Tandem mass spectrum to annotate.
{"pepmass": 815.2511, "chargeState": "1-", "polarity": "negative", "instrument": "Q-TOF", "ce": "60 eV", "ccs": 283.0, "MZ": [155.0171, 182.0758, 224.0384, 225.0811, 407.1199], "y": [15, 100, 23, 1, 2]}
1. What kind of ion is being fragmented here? [2M-H]-
2. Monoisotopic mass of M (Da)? 408.1290
3. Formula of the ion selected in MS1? C36H47N8O6S4-
4. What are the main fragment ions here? 182.0758 C8H12N3S-, 155.0171 C7H7O2S-
5. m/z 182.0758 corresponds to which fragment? C8H12N3S-
6. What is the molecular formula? C18H24N4O3S2
7. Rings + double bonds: 9
8. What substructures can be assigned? sulfone, urea, benzene ring
9. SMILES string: O=C(NCCS(=O)(=O)Cc1ccccc1)Nc1nnc(C2CCCCC2)s1
